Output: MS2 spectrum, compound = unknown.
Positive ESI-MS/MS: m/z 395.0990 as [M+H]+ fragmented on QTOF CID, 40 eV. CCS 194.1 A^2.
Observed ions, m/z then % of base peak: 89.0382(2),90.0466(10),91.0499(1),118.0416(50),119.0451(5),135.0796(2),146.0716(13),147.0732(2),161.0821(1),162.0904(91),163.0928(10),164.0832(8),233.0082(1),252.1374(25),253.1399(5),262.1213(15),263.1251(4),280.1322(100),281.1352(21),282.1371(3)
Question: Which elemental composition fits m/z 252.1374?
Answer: C15H16N4+
Question: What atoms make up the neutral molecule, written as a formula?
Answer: C17H16F2N4O3S
Question: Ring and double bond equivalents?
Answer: 11
Question: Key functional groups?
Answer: amide; sulfone; benzene ring; pyrimidine
Question: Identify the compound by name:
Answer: 4-(difluoromethanesulfonylmethyl)-N-{5,6-dimethyl-7H-pyrrolo[2,3-d]pyrimidin-4-yl}benzamide
Question: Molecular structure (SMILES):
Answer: Cc1[nH]c2ncnc(NC(=O)c3ccc(CS(=O)(=O)C(F)F)cc3)c2c1C
